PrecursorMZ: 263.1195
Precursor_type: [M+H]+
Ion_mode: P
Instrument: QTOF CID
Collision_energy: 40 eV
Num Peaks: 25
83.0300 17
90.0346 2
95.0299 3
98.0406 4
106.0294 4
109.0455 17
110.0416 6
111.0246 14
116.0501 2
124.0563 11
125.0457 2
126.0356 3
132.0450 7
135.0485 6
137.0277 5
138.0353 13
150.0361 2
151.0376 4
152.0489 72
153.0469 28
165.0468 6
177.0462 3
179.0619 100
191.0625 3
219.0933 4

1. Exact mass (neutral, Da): 262.1118
2. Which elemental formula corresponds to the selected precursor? C14H16FN2O2+
3. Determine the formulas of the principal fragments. 179.0619 C9H8FN2O+, 153.0469 C7H6FN2O+, 109.0455 C7H6F+
4. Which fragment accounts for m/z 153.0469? C7H6FN2O+
5. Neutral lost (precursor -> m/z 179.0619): C5H8O
6. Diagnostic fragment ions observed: 109.0455 = fluorobenzyl
7. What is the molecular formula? C14H15FN2O2
8. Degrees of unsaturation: 8
9. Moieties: aniline nitrogen; benzene ring; aryl fluoride
10. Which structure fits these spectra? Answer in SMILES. c12nc(N3CCOCC4(CC4)C3)oc1cccc2F
11. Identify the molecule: 8-(4-fluoro-1,3-benzoxazol-2-yl)-5-oxa-8-azaspiro[2.6]nonane
